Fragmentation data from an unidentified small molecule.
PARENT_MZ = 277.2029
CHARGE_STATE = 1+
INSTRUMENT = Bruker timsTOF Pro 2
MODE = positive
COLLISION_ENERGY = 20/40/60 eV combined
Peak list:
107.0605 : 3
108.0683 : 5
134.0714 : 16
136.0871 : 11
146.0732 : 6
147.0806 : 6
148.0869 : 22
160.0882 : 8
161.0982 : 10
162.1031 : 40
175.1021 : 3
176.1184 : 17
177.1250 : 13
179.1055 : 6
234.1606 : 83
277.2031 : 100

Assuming [M+H]+, subtracting the adduct gives 277.2029 - 1.0073 = 276.1956 Da for the neutral.
Candidate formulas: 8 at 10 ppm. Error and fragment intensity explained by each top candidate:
C12H25FN4O2 -1.9 ppm, 9%
C15H24N4O +2.2 ppm, 90%
C13H29N2O2P -3.8 ppm, 2%
C8H21FN10 +7.8 ppm, 25%
C12H28N4OS -10.0 ppm, 5%
Selected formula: C15H24N4O (error +2.2 ppm, RDBE 6).
Annotated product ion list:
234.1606 C13H20N3O+, loss of C2H5N
176.1184 C10H14N3+, loss of C5H11NO
162.1031 C9H12N3+, loss of C6H13NO
148.0869 C8H10N3+, loss of C7H15NO
134.0714 C7H8N3+, loss of C8H17NO
It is 2,2,6-trimethyl-4-{6-methyl-5H,6H,7H,8H-pyrido[4,3-d]pyrimidin-4-yl}morpholine, C15H24N4O; SMILES string CC1CN(c2ncnc3c2CN(C)CC3)CC(C)(C)O1.
